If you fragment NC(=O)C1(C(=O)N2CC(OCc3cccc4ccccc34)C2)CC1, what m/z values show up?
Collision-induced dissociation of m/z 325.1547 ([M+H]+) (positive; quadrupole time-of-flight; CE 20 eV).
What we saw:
• 141.071 — 100.0 C11H9+
• 155.087 — 2.2 C12H11+
• 167.086 — 13.0 C13H11+
• 179.087 — 6.1 C14H11+
• 195.081 — 2.3 C14H11O+
• 196.113 — 3.8 C14H14N+
• 295.145 — 2.4 C18H19N2O2+
